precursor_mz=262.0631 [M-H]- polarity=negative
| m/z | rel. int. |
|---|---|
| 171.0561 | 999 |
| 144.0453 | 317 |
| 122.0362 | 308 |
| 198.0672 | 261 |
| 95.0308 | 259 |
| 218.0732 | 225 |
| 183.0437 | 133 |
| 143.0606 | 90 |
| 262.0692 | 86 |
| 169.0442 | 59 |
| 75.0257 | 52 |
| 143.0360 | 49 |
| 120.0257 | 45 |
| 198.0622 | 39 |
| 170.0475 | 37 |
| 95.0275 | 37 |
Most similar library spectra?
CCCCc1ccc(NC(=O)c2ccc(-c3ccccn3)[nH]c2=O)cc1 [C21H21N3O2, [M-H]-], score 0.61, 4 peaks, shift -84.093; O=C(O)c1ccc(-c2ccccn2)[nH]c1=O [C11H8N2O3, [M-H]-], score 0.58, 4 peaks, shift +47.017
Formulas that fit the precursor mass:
C12H10FN3O3 (-0.9 ppm), C5H16ClFN5O2P (-4.0 ppm), C7H13F4N3OS (-4.4 ppm), C8H6FN9O (+9.3 ppm), C12H13N3O2S (-9.4 ppm); 28 CHNOPSFCl formulas within 10 ppm
Predicted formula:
C12H10FN3O3
Groups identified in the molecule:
carboxylic acid; amide; benzene ring; pyrazole; aryl fluoride
Write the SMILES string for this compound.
O=C(O)Cn1cc(NC(=O)c2ccccc2F)cn1
Assigned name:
2-[4-(2-fluorobenzamido)-1H-pyrazol-1-yl]acetic acid
MS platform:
Bruker timsTOF Pro 2
CE:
stepped 20/40/60 eV
Collision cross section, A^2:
161.2
